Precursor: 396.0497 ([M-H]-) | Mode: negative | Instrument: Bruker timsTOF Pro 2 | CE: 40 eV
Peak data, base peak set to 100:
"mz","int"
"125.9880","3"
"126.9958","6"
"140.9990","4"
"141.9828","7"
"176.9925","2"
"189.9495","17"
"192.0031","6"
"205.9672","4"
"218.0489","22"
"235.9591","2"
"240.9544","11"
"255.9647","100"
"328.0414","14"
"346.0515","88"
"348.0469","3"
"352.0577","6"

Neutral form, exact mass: 397.0562
Give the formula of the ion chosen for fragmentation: C15H17ClF2NO5S-
Product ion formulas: 352.0577 C14H17ClF2NO3S-; 346.0515 C14H17ClNO5S-; 328.0414 C14H15ClNO4S-; 255.9647 C7H5ClF2NO3S-; 240.9544 C7H4ClF2O3S-; 218.0489 C8H12NO4S-; 189.9495 C6H3ClO3S-; 126.9958 C6H4ClO-
Peak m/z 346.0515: C14H17ClNO5S-
What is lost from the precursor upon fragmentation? CO2 (carbon dioxide) to 352.0577
Which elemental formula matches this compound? C15H18ClF2NO5S
Calc. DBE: 6
Groups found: carboxylic acid; sulfonamide; benzene ring; piperidine; aryl chloride
Report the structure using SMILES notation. c1(OC(F)F)ccc(S(=O)(=O)N2CCC(CCC(=O)O)CC2)cc1Cl
Give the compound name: 3-{1-[3-chloro-4-(difluoromethoxy)benzenesulfonyl]piperidin-4-yl}propanoic acid
